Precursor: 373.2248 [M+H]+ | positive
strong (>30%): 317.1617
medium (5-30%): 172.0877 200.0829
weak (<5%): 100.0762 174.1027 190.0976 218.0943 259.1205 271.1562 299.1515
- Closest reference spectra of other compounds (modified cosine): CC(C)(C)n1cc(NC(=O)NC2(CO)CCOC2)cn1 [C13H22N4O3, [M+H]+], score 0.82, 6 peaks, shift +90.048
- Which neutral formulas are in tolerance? C20H28N4O3 (+3.7 ppm), C16H33FO8 (+4.2 ppm), C17H32ClF3N2O (+5.4 ppm), C14H33FN4O4S (-8.4 ppm); 46 CHNOPSFCl formulas within 10 ppm
- Based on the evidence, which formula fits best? C20H28N4O3
- Propose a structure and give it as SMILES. Cc1nn(C(C)(C)C)c2nc(C3CC3)cc(C(=O)N3CC(O)CC3CO)c12
- Which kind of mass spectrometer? Bruker timsTOF Pro 2
- CE: 40 eV
